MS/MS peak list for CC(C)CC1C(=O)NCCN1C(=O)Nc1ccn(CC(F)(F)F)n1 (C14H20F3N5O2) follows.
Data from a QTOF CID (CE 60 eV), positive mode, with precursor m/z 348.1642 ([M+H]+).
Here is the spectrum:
strong (>30%): 86.097 [C5H12N+] 122.035 [C5H4N3O+] 172.032 192.039 [C6H5F3N3O+]
medium (5-30%): 71.060 [C3H7N2+] 99.056 [C4H7N2O+] 112.112 [C7H14N+] 113.071 [C5H9N2O+] 129.139 [C7H17N2+] 146.053 166.059 [C5H7F3N3+] 171.049 191.055 [C8H7N4O2+] 235.080 [C8H10F3N4O+]
weak (<5%): 121.051 [C5H5N4+] 190.058
